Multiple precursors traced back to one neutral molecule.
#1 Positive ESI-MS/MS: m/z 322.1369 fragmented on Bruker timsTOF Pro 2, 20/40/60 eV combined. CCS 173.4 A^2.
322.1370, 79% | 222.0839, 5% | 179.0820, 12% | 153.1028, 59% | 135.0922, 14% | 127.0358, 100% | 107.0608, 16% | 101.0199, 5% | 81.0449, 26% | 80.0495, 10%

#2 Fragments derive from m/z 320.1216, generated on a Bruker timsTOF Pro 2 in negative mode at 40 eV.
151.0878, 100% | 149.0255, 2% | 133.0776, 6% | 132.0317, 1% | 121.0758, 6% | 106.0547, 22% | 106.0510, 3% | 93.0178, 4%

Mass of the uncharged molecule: 321.1296 from 322.1369 as [M+H]+; 321.1289 from 320.1216 as [M-H]-.
Question: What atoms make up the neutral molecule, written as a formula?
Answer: C16H17F2N3O2
Question: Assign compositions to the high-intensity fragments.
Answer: from the [M-H]- precursor, 151.0878 C8H11N2O-, 133.0776 C8H9N2-, 121.0758 C7H9N2-
Question: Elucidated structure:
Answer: c1(CNC(=O)C2CCCOC2c2cn[nH]c2)cc(F)ccc1F
